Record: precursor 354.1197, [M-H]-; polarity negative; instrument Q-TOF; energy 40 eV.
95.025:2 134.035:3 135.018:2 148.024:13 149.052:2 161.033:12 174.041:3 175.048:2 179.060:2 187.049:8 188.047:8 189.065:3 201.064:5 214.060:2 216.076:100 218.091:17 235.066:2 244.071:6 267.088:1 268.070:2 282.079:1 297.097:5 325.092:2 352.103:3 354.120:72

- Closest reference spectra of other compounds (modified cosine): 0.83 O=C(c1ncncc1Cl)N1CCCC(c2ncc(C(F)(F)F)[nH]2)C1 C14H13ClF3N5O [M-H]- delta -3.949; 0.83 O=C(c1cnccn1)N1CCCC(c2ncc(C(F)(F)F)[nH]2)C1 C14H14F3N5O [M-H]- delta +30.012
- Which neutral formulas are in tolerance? C11H22ClN5O6 (+3.1 ppm), C10H22N5O7P (+3.6 ppm), C15H16F3N5O2 (+3.8 ppm); 70 CHNOPSFCl formulas within 10 ppm
- Predicted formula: C15H16F3N5O2
- What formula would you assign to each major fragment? 244.071 C10H9F3N3O-; 218.091 C9H11F3N3-; 216.076 C9H9F3N3-; 187.049 C8H6F3N2-; 161.033 C6H4F3N2-
- What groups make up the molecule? amide; methoxy; piperidine; imidazole; trifluoromethyl
- SMILES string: C1(c2ncc(C(F)(F)F)[nH]2)CCCN(C(=O)c2ccc(OC)nn2)C1
